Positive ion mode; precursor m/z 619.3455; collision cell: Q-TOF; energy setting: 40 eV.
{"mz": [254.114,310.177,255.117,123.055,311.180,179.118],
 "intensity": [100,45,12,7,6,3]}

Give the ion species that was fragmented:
[2M+H]+
Which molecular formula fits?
C15H23N3O4
Elucidated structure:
CCc1c(C(=O)N2CCOC(C(=O)O)C2)cnn1C(C)(C)C
Compound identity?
4-(1-tert-butyl-5-ethyl-1H-pyrazole-4-carbonyl)morpholine-2-carboxylic acid
